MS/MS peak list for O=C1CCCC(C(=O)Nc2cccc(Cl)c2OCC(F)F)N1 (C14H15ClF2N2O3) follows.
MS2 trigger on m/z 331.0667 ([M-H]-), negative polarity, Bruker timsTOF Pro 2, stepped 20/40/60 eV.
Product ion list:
130.0296: 4 C8H4NO- | 132.0093: 4 C7H2NO2- | 140.9987: 3 | 142.0061: 4 C6H5ClNO- | 151.9911: 5 C7H3ClNO- | 166.0067: 43 C8H5ClNO- | 167.9861: 100 C7H3ClNO2- | 186.0127: 5 C8H6ClFNO- | 249.0439: 6 C12H10ClN2O2- | 291.0544: 6 C14H12ClN2O3- | 311.0611: 31 C14H13ClFN2O3- | 331.0670: 70 C14H14ClF2N2O3-
